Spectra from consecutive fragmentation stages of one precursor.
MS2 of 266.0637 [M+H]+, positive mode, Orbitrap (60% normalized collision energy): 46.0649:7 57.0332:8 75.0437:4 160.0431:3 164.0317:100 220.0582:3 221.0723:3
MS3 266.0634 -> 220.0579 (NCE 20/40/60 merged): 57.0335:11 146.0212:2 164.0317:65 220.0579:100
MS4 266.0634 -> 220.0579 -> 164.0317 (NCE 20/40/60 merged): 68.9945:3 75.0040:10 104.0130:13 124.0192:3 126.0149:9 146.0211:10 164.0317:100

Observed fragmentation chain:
C10H11F3NO4+ -(CH2O2)-> C9H9F3NO2+ -(C3H4O)-> C6H5F3NO+
Question: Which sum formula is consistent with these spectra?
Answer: C10H10F3NO4
Question: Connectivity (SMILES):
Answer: CC(O)(Cn1cc(C(F)(F)F)ccc1=O)C(=O)O
